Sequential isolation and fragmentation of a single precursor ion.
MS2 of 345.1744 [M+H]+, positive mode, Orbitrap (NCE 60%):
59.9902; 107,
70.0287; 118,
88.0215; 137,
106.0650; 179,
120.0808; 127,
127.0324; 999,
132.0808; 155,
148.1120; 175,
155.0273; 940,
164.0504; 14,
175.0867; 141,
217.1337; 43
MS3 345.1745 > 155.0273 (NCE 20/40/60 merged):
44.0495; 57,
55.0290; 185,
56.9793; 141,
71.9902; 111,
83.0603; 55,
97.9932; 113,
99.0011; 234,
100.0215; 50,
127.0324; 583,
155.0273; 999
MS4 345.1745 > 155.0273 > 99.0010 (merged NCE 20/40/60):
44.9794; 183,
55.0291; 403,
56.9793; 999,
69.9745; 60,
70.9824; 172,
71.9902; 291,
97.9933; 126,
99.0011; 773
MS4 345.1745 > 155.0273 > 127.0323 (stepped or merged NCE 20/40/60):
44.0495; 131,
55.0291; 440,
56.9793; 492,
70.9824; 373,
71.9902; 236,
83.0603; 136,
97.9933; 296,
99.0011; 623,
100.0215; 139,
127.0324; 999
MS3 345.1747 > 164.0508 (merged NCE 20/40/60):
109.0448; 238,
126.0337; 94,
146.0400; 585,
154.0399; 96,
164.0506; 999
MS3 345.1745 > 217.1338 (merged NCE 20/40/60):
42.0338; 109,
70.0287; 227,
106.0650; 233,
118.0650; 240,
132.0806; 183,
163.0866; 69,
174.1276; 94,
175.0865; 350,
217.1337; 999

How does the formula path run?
C18H25N4OS+ -(C12H18N2)-> C6H7N2OS+ -(C3H4O)-> C3H3N2S+
C18H25N4OS+ -(C12H18N2)-> C6H7N2OS+ -(CO)-> C5H7N2S+
C18H25N4OS+ -(C5H8N2S)-> C13H17N2O+
formula: C18H24N4OS
smiles: CCNc1ncc(C(=O)N2CCN(c3ccccc3)CC2CC)s1
